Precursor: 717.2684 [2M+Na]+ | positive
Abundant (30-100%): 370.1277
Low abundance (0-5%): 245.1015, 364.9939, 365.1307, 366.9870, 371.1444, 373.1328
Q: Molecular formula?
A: C19H17N5O2
Q: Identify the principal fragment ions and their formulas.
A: 370.1277 C19H17N5NaO2+
Q: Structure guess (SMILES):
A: O=C(Nc1cccc(-c2ccc3c(c2)CCO3)n1)C1(n2cncn2)CC1
Q: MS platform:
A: Bruker timsTOF Pro 2
Q: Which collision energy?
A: 60 eV
Q: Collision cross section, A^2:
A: 253.3
